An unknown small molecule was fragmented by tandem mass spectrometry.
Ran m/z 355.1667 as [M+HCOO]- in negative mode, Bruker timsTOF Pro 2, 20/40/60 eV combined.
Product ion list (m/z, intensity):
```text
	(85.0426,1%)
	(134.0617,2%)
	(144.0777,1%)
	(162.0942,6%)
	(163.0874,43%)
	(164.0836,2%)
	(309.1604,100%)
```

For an [M+HCOO]- ion, the uncharged species has mass 355.1667 - 44.9982 = 310.1685 Da.
26 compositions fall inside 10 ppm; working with C19H22N2O2 (+1.2 ppm; RDBE 10).
Fragment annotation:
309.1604 C19H21N2O2-, loss of formic acid from the adduct (CH2O2)
163.0874 C9H11N2O-, loss of C11H12O3
162.0942 C10H12NO-, loss of C10H11NO3
For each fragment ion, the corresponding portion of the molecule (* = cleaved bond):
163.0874 *NCCNC(=O)c1ccccc1
162.0942 *NC(=O)CC(C)c1ccccc1
Answer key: 3-phenyl-N-[2-(phenylformamido)ethyl]butanamide (C19H22N2O2); SMILES CC(CC(=O)NCCNC(=O)c1ccccc1)c1ccccc1
